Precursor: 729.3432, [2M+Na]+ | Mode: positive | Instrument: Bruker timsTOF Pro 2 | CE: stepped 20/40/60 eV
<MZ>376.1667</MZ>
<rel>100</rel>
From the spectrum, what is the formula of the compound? C17H27N3O3S
